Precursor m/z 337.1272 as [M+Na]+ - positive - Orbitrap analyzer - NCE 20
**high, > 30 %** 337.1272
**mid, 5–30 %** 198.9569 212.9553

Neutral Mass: 314.1379
Candidate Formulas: C16H18N4O3 (+0.3 ppm), C8H20ClFN8O2 (-0.6 ppm), C13H27FO3S2 (-1.9 ppm), C9H24ClN6O2P (-2.3 ppm), C10H24Cl2N6O (-2.8 ppm); 21 CHNOPSFCl formulas within 5 ppm
Formula: C16H18N4O3
